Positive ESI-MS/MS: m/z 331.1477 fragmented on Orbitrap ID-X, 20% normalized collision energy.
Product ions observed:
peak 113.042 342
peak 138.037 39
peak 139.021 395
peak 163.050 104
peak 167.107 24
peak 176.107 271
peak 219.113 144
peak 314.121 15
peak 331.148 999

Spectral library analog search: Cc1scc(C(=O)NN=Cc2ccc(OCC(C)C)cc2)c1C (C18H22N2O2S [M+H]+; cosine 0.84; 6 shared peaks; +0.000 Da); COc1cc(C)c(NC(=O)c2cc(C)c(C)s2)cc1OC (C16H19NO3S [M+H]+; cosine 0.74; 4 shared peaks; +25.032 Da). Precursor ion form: [M+H]+. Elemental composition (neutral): C18H22N2O2S. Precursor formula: C18H23N2O2S+. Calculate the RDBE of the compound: 9. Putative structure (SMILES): c1(C=NNC(=O)c2csc(C)c2C)cccc(OCCCC)c1. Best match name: N'-(3-butoxybenzylidene)-4,5-dimethyl-3-thiophenecarbohydrazide.
